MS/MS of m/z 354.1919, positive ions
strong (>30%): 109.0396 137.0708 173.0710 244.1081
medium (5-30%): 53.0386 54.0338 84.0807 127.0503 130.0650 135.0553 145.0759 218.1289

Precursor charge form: [M+H]+
Which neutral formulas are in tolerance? C11H27N7O4S (+0.3 ppm), C19H23N5O2 (-1.6 ppm), C18H27NO6 (+2.2 ppm), C12H28FN7S2 (+4.1 ppm), C13H28ClN5O4 (+4.6 ppm); 18 CHNOPSFCl formulas within 5 ppm
What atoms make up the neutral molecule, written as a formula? C19H23N5O2
Which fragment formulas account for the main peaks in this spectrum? 244.1081 C13H14N3O2+; 218.1289 C12H16N3O+; 173.0710 C10H9N2O+; 137.0708 C7H9N2O+; 135.0553 C7H7N2O+; 109.0396 C5H5N2O+; 54.0338 C3H4N+; 53.0386 C4H5+
Report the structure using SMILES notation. CCn1nc(C)cc1C(=O)N1CCC(n2c(=O)[nH]c3ccccc32)CC1
Chemical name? 1-[1-(1-ethyl-3-methyl-1H-pyrazole-5-carbonyl)piperidin-4-yl]-2,3-dihydro-1H-1,3-benzodiazol-2-one
Which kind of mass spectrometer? Orbitrap ID-X, MSn scans merged into one pseudo-MS2
Collision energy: merged NCE 20/30/40/60
